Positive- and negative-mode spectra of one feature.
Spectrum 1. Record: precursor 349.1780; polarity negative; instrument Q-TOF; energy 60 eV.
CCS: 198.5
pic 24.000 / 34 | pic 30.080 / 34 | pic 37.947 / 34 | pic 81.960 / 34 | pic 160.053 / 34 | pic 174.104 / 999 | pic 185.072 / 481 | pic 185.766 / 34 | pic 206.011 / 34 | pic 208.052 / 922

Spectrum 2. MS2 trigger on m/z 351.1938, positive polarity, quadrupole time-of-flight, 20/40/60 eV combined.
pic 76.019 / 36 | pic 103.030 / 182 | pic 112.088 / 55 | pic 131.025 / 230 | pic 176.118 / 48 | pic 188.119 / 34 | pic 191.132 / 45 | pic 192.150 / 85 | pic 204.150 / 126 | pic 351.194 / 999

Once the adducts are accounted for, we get 350.1853 from 349.1780 as [M-H]-, 350.1865 from 351.1938 as [M+H]+.
FORMULA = C19H22N6O
FRAGMENTS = from the [M+H]+ precursor, 204.150 C12H18N3+, 192.150 C11H18N3+, 131.025 C7H3N2O+, 112.088 C5H10N3+, 103.030 C6H3N2+
SMILES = CC(C)c1n[nH]c(C2CN(C(=O)c3cnccc3C#N)CC2C2CC2)n1
